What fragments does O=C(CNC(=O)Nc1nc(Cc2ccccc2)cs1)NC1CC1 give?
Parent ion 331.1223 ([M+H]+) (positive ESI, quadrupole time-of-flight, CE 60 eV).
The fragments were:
70.996: 27 | 91.055: 8 [C7H7+] | 111.986: 7 [C4H2NOS+] | 138.997: 100 [C5H3N2OS+]
CCS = 181.9
